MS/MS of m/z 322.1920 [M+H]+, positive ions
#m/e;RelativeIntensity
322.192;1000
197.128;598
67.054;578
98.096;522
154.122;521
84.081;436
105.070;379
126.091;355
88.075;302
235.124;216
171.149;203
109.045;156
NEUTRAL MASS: 321.1853
FORMULA: C17H24FN3O2
DIAGNOSTIC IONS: 109.045 = fluorobenzyl
GROUPS: tertiary amine, urea, benzene ring, morpholine, aryl fluoride
SMILES: O=C(NCc1ccc(F)cc1)NCC1(N2CCOCC2)CCC1
INSTRUMENT: Orbitrap ID-X, MSn scans merged into one pseudo-MS2
COLLISION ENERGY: stepped or merged NCE 20/30/40/60
